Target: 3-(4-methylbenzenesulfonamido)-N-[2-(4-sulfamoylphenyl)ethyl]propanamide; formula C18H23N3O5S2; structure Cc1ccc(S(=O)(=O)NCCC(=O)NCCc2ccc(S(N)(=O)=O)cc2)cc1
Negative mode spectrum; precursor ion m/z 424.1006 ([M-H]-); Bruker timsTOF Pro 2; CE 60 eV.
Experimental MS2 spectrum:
          mz    Abundance   Annotation
     63.9635            5         O2S-
     78.9743          100       HNO2S-
     79.9823            4      H2NO2S-
     90.0477            7        C7H6-
    106.0423            5
    106.0667           30
    118.0670           39       C8H8N-
    154.0100           61
    155.0174           11     C7H7O2S-
    169.0212            6    C7H7NO2S-
    170.0286           94    C7H8NO2S-
    182.0286           13    C8H8NO2S-
